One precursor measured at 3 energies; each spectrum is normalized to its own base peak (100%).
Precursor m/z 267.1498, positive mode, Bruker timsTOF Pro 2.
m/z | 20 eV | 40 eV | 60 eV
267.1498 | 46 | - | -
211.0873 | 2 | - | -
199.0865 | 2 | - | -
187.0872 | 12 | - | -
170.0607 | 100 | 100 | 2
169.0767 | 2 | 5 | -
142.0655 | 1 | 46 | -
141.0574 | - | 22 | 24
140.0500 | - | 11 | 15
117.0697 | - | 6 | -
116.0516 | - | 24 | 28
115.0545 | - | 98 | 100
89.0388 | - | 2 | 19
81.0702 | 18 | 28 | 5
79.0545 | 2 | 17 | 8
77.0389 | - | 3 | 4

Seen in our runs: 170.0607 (C11H8NO+) tops the low-energy scan, 115.0545 (C9H7+) tops the high-energy scan.
1. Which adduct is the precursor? [M+H]+
2. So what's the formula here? C17H18N2O
3. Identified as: 1-(4-{1-methyl-2-azabicyclo[2.1.1]hexane-2-carbonyl}phenyl)cyclopropane-1-carbonitrile
4. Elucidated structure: CC12CC(CN1C(=O)c1ccc(C3(C#N)CC3)cc1)C2
